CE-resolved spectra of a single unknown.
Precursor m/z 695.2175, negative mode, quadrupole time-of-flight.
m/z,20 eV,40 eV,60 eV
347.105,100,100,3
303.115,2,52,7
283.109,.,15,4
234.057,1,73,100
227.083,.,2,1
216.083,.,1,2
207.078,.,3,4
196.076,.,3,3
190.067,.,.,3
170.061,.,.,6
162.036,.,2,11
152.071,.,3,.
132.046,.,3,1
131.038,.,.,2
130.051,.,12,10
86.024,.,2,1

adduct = [2M-H]-
fragments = 347.105 C17H16FN2O5-, 303.115 C16H16FN2O3-, 283.109 C16H15N2O3-, 162.036 C9H5FNO-, 130.051 C5H8NO3-
formula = C17H17FN2O5
smiles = O=C(O)C1COCCN1C(=O)CCc1ncc(-c2ccccc2F)o1
